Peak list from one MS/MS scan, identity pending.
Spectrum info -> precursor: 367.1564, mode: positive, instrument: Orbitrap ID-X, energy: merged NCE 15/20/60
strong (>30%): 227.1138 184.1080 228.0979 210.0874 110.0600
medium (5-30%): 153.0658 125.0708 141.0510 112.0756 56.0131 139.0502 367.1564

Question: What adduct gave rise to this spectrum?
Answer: [M+H]+
Question: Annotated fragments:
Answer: 227.1138 C9H15N4O3+, 210.0874 C9H12N3O3+, 184.1080 C8H14N3O2+, 153.0658 C7H9N2O2+, 110.0600 C6H8NO+
Question: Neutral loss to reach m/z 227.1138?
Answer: C8H6F2
Question: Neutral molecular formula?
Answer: C17H20F2N4O3
Question: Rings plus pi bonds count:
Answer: 9
Question: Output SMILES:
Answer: CC(NC(=O)N1CCC2(CC1)NC(=O)N(C)C2=O)c1cccc(F)c1F
